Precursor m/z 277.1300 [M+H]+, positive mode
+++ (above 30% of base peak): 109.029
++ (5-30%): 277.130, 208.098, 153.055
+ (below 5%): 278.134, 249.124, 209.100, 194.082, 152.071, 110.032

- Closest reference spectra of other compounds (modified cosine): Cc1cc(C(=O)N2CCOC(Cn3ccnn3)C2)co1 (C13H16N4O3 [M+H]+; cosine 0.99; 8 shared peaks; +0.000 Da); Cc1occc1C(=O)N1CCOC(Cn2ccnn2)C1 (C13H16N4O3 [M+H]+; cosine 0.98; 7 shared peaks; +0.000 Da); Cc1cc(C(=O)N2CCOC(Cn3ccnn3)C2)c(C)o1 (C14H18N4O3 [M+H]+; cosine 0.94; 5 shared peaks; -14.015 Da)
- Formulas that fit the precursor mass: C13H16N4O3 (+1.7 ppm), C11H18F2N4S (+2.5 ppm), C7H18F2N4O5 (-6.5 ppm), C11H13FN8 (-7.2 ppm), C13H19ClF2N2 (+8.1 ppm); 16 CHNOPSFCl formulas within 10 ppm
- Proposed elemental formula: C13H16N4O3
- Can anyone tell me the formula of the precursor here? C13H17N4O3+
- Which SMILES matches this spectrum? Cc1cocc1C(=O)N1CCOC(Cn2ccnn2)C1
- Give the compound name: 4-(4-methylfuran-3-carbonyl)-2-[(1H-1,2,3-triazol-1-yl)methyl]morpholine
- Instrument: Bruker timsTOF Pro 2
- CE: 20 eV
- Collision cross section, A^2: 160.7
